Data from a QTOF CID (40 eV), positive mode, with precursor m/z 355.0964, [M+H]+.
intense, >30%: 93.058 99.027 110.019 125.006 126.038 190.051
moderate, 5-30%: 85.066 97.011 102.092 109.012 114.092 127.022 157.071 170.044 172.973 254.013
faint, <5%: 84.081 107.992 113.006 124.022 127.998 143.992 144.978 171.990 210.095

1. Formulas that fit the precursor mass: C13H20F2N2O3S2 (+2.2 ppm), C10H22Cl2F2N4OS (+9.0 ppm), C23H15ClN2 (-9.2 ppm); 128 CHNOPSFCl formulas within 10 ppm
2. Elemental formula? C13H20F2N2O3S2
3. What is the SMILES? CC(C)(C)C(=O)NCCc1ccc(S(=O)(=O)NCC(F)F)s1
4. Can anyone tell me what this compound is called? N-(2-{5-[(2,2-difluoroethyl)sulfamoyl]thiophen-2-yl}ethyl)-2,2-dimethylpropanamide
